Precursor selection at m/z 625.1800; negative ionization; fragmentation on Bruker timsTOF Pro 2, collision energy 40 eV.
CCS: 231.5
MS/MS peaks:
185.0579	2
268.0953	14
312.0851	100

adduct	[2M-H]-
neutral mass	313.0926
formula	C15H14F3NO3
groups	carboxylic acid, amide, benzene ring, trifluoromethyl
smiles	O=C(NC1(C(=O)O)CC1)C1CC1c1ccccc1C(F)(F)F
